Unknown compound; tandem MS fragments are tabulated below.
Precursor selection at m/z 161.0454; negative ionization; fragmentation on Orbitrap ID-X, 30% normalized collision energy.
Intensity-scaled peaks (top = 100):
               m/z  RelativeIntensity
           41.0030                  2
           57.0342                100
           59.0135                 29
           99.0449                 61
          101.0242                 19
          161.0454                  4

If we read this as [M-H]-, the neutral should be 161.0454 + 1.0073 = 162.0527 Da.
Unambiguously C6H10O5: the only formula within 5 ppm (-0.9 ppm, RDBE 2).
Reading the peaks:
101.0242 C4H5O3-, loss of acetic acid (C2H4O2)
99.0449 C5H7O2-, loss of CH2O3
59.0135 C2H3O2-, loss of C4H6O3; acetate or sugar cross-ring ion
57.0342 C3H5O-, loss of C3H4O4
Structure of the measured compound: Meglutol, C6H10O5, CC(O)(CC(=O)O)CC(=O)O.
Which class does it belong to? Fatty acids and conjugates
